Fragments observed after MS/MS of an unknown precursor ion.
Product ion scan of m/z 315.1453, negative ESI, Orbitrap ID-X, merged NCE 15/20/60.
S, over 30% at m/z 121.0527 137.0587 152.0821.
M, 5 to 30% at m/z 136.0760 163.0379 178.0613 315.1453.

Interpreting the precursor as [M-H]- gives M = 315.1453 + 1.0073, i.e. 316.1526 Da.
Formula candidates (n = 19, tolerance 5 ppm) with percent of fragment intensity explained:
C10H21N8O2P +0.2 ppm, 100%
C11H21ClN8O -0.3 ppm, 88%
C9H17FN10O2 +1.8 ppm, 100%
C16H20N4O3 -3.0 ppm, 100%
C14H19F3N4O +4.7 ppm, 88%
Tied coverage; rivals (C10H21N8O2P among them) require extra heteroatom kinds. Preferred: C16H20N4O3, -3.0 ppm, RDBE 9.
Breaking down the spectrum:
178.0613 C8H8N3O2-, loss of C8H11NO
163.0379 C7H5N3O2-, loss of C9H14NO
152.0821 C7H10N3O-, loss of C9H9NO2
137.0587 C6H7N3O-, loss of C10H12NO2
136.0760 C8H10NO-, loss of C8H9N3O2
Product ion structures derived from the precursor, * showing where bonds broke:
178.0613 *C(=O)Nc1c(C)nc(OC)nc1C
152.0821 *Nc1c(C)nc(OC)nc1C
136.0760 *Nc1ccc(OC)cc1C
Identified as COc1ccc(NC(=O)Nc2c(C)nc(OC)nc2C)c(C)c1 (molecular formula C16H20N4O3).
